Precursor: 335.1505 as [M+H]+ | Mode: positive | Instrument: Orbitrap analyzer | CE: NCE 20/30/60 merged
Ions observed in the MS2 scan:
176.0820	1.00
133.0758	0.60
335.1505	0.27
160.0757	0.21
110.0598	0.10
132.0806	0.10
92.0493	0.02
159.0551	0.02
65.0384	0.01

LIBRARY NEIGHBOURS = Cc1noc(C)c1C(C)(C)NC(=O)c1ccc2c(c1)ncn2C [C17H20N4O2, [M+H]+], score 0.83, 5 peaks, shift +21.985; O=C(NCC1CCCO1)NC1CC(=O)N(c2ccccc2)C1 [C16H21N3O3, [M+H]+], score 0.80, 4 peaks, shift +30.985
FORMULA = C19H18N4O2
FRAGMENTS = 176.0820 C9H10N3O+, 160.0757 C10H10NO+, 133.0758 C8H9N2+, 132.0806 C9H10N+
NAME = 6-methyl-N-[1-(2-oxo-2,3-dihydro-1H-indol-5-yl)ethyl]imidazo[1,2-a]pyridine-3-carboxamide
SMILES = N1C(=O)Cc2cc(C(C)NC(=O)c3cnc4ccc(C)cn34)ccc21
